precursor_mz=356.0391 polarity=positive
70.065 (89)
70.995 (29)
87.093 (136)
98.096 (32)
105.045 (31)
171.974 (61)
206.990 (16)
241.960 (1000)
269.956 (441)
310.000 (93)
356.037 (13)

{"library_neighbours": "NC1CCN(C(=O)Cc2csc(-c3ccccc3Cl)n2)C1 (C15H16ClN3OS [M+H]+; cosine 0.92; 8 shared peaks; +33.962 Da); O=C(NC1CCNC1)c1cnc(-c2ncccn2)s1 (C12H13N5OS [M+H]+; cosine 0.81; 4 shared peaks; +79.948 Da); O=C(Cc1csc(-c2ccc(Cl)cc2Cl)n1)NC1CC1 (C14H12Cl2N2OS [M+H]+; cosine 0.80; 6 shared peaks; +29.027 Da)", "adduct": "[M+H]+", "neutral_mass": "355.0313", "formula": "C15H15Cl2N3OS", "fragments": "269.956 C11H6Cl2NOS+; 241.960 C10H6Cl2NS+; 87.093 C4H11N2+", "diagnostic_ions": "70.065 = pyrrolinium (proline/pyrrolidine immonium)", "smiles": "NC1CCN(C(=O)Cc2csc(-c3ccc(Cl)cc3Cl)n2)C1", "instrument": "Bruker timsTOF Pro 2", "collision_energy": "40 eV", "ccs": "180.8"}
